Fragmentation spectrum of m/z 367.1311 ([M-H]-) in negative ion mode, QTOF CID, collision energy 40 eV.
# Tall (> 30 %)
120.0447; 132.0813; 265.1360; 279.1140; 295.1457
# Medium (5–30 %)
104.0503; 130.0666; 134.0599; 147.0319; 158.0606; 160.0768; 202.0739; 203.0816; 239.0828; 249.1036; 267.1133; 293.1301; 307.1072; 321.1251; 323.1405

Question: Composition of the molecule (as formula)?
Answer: C20H20N2O5
Question: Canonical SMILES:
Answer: COc1ccc(CNC(=O)c2cccc(N3CCCC3=O)c2)cc1C(=O)O
